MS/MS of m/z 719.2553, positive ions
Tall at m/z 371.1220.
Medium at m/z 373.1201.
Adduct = [2M+Na]+
Formula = C15H22F2N2O3S
Instrument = Bruker timsTOF Pro 2
Collision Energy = 20/40/60 eV combined
Ccs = 250.4
